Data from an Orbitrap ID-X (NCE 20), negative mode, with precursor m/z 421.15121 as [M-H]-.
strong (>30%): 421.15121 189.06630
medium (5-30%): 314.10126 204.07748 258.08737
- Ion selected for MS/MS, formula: C22H21N4O5-
- Annotate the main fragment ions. 258.08737 C13H12N3O3-; 204.07748 C10H10N3O2-
- what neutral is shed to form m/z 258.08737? C9H9NO2
- Candidate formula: C22H22N4O5
- How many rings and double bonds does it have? 14
- Identified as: N-{5-[1-(4-methoxyphenyl)-5-oxopyrrolidin-3-yl]-1,3,4-oxadiazol-2-yl}-2-(4-methylphenoxy)acetamide
- Annotation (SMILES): COc1ccc(N2CC(c3nnc(NC(=O)COc4ccc(C)cc4)o3)CC2=O)cc1
